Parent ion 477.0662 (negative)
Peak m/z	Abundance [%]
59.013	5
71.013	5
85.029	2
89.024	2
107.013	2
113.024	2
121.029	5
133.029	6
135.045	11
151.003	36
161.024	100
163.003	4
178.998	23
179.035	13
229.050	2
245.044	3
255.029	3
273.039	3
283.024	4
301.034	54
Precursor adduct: [M-H]-
Elemental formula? C21H18O13
Which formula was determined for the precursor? C21H17O13-
Interpreted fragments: 301.034 C15H9O7-, 161.024 C9H5O3-, 151.003 C7H3O4-
Instrument: Orbitrap ID-X
Energy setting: NCE 45%
